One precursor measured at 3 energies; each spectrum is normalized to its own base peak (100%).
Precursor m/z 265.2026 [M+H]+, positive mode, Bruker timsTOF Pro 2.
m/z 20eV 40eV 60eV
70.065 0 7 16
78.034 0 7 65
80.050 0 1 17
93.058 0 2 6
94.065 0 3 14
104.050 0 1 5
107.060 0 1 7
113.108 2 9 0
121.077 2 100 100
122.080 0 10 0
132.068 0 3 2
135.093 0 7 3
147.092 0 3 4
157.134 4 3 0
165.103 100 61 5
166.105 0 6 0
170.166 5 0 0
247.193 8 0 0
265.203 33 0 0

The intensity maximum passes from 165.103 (C9H13N2O+) at low energy to 121.077 (C7H9N2+) at high energy.
FRAGMENTS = 165.103 C9H13N2O+; 121.077 C7H9N2+; 94.065 C6H8N+; 80.050 C5H6N+; 78.034 C5H4N+; 70.065 C4H8N+
FORMULA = C14H24N4O
SMILES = CN1CCN(CC(O)CN(C)c2ccccn2)CC1
